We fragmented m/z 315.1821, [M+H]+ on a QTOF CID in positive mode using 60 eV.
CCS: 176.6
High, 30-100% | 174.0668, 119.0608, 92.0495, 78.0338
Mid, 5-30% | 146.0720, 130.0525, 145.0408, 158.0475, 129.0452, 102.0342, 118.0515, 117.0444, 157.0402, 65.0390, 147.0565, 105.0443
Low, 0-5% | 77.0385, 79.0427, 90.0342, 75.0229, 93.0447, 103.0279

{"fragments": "174.0668 C9H8N3O+, 119.0608 C7H7N2+, 92.0495 C6H6N+", "formula": "C17H22N4O2", "groups": "amide; alcohol; primary amine; pyridine; piperidine; imidazole", "smiles": "NCc1ccc2nc(C(=O)N3CCC(C4(O)CC4)CC3)cn2c1"}
